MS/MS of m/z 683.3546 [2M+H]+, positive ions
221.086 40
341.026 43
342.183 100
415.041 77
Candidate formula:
C19H23N3O3
Instrument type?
Bruker timsTOF Pro 2
Collision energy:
40 eV
Collision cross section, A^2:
242.2
